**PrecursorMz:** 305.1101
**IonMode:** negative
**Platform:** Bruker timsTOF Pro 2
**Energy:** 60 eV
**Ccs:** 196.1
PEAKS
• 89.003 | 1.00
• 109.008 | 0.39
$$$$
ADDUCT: [M-H]-
FORMULA: C16H16F2N2O2
SMILES: Cc1c(NC(=O)c2c(F)ccc(O)c2F)cccc1N(C)C
NAME: N-[3-(dimethylamino)-2-methylphenyl]-2,6-difluoro-3-hydroxybenzamide
